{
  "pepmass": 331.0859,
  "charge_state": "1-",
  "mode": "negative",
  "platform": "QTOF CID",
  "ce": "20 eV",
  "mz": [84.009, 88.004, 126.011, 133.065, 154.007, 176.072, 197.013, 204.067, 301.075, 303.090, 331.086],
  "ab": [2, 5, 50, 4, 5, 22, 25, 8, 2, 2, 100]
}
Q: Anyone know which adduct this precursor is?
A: [M-H]-
Q: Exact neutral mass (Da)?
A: 332.0928
Q: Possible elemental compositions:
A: C10H17ClN8OS (-0.8 ppm), C17H17ClN2O3 (+1.2 ppm), C12H22F2O4S2 (+1.3 ppm), C13H21ClF3O2P (+3.6 ppm), C15H16ClF3N2O (+8.6 ppm); 82 CHNOPSFCl formulas within 10 ppm
Q: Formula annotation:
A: C17H17ClN2O3
Q: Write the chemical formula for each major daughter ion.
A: 204.067 C11H10NO3-; 197.013 C8H6ClN2O2-; 176.072 C10H10NO2-; 154.007 C7H5ClNO-; 126.011 C6H5ClN-
Q: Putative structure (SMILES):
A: c1ccc(NC(=O)C(=O)NC(CO)Cc2ccccc2)cc1Cl
Q: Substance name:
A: N'-(3-chlorophenyl)-N-[(2R)-1-hydroxy-3-phenylpropan-2-yl]ethanediamide
